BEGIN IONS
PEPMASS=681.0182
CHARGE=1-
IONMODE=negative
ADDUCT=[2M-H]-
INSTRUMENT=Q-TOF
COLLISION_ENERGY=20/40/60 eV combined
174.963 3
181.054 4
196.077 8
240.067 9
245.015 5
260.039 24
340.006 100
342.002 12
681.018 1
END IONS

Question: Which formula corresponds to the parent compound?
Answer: C14H12ClNO5S
Question: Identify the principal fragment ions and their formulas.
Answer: 260.039 C13H10NO3S-, 174.963 C6H4ClO2S-
Question: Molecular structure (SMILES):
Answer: CN(c1cccc(O)c1)S(=O)(=O)c1ccc(C(=O)O)cc1Cl
